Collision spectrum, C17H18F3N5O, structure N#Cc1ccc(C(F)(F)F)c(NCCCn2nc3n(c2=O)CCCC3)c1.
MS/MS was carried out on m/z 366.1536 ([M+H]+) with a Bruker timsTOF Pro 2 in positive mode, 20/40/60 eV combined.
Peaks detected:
82.0655 : 0.13
98.0353 : 0.06 (C3H4N3O+)
134.0407 : 0.09
140.0824 : 1.00 (C6H10N3O+)
152.0824 : 0.80 (C7H10N3O+)
161.0516 : 0.09
180.1137 : 0.57 (C9H14N3O+)
187.0671 : 0.14 (C11H8FN2+)
207.0736 : 0.09
326.1412 : 0.11 (C17H17FN5O+)
346.1480 : 0.45 (C17H18F2N5O+)
366.1536 : 0.06 (C17H19F3N5O+)
